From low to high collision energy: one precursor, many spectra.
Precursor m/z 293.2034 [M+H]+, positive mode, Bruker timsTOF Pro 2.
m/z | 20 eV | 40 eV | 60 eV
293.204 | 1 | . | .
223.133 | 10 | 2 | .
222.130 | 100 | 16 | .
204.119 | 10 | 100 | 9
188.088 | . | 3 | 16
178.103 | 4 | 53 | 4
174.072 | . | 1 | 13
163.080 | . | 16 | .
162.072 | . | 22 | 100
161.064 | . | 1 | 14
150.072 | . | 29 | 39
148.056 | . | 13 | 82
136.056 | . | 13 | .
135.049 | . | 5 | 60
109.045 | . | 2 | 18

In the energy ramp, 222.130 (C13H17FNO+) starts as the base peak and 162.072 (C10H9FN+) ends as it.
formula: C17H25FN2O
smiles: C=C(C)CNC(C)c1cc(F)ccc1N1CCC(O)CC1
